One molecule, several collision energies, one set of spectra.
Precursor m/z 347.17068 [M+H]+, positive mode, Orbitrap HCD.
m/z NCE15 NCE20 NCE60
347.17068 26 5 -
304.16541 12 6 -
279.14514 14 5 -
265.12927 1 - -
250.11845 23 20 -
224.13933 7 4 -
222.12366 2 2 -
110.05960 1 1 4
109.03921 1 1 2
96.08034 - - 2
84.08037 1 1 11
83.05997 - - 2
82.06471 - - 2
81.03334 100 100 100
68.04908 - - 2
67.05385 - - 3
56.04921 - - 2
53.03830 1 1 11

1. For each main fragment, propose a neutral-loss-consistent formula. 279.14514 C13H19N4O3+; 250.11845 C12H16N3O3+; 84.08037 C5H10N+; 81.03334 C5H5O+; 53.03830 C4H5+
2. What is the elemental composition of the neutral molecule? C17H22N4O4
3. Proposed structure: O=C(NCc1ccco1)N1CCCC(OCc2nc(C3CC3)no2)C1
4. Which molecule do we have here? 3-[(3-CYCLOPROPYL-1,2,4-OXADIAZOL-5-YL)METHOXY]-N-[(FURAN-2-YL)METHYL]PIPERIDINE-1-CARBOXAMIDE
